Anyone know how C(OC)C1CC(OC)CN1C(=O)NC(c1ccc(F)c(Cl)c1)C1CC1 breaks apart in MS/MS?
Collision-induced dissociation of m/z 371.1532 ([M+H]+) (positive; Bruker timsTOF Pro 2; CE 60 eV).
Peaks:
Intense:
82.066, 133.045, 143.006, 147.061, 148.069
Moderate:
80.050, 114.092, 127.055, 128.062, 146.053
Faint:
115.055, 155.006
